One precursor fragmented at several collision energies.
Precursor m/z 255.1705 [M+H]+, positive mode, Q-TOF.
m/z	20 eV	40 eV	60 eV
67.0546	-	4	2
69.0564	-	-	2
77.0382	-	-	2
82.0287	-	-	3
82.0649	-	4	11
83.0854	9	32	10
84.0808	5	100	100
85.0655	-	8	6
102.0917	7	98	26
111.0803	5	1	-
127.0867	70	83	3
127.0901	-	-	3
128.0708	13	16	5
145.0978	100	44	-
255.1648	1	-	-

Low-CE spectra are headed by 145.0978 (C6H13N2O2+); high-CE spectra are headed by 84.0808 (C5H10N+).
Q: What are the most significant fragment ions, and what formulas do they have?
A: 145.0978 C6H13N2O2+, 128.0708 C6H10NO2+, 127.0867 C6H11N2O+, 102.0917 C5H12NO+, 84.0808 C5H10N+, 83.0854 C6H11+, 82.0649 C5H8N+
Q: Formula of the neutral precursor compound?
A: C13H22N2O3
Q: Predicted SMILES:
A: NC(=O)N1CCCC1COC(=O)CC1CCCC1
Q: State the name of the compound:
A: (1-carbamoylpyrrolidin-2-yl)methyl 2-cyclopentylacetate
